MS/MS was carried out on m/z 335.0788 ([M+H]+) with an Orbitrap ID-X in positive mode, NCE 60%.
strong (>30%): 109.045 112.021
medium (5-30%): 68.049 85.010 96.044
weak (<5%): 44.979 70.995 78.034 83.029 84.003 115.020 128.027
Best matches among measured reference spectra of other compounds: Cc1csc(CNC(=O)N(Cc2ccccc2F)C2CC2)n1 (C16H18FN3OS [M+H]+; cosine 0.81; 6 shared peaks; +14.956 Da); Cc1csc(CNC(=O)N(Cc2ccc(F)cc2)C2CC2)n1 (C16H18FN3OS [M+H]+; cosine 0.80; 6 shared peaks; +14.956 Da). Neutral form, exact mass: 334.0722. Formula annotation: C15H15FN4S2. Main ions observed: 112.021 C5H6NS+; 109.045 C7H6F+; 85.010 C4H5S+. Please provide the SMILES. c1csc(CNn2c(C)nnc2SCc2ccccc2F)c1.
